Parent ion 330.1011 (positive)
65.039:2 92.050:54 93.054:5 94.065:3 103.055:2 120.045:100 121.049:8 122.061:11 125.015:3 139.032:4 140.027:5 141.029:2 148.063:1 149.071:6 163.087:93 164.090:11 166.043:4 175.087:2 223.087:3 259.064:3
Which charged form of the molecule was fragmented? [M+H]+
Possible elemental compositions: C17H16ClN3O2 (+2.2 ppm), C15H15N5O2S (-2.5 ppm), C16H16N3O3P (+2.7 ppm), C9H13FN9O2P (+7.4 ppm), C12H18F3NO4S (+9.0 ppm); 61 CHNOPSFCl formulas within 10 ppm
Suggest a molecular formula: C17H16ClN3O2
Interpreted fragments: 166.043 C9H9ClN+; 163.087 C9H11N2O+; 149.071 C8H9N2O+; 140.027 C7H7ClN+; 125.015 C7H6Cl+; 122.061 C7H8NO+; 120.045 C7H6NO+; 92.050 C6H6N+
Contained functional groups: amide, lactam, benzene ring, pyridine, piperazine, aryl chloride
Deduced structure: Cc1cncc(C(=O)N2CCNC(=O)C2c2ccccc2Cl)c1
Which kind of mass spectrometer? Bruker timsTOF Pro 2
Which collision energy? 40 eV
CCS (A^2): 174.0
